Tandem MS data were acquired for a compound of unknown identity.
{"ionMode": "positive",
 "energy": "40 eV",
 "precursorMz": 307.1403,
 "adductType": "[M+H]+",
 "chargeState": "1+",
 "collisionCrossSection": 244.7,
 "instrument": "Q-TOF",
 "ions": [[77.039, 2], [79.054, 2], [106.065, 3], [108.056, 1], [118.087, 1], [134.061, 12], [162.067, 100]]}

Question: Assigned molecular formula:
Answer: C14H18N4O4
Question: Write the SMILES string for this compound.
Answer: CCCN(CC(=O)O)C(=O)Cc1c(C)[nH]c2ccnn2c1=O
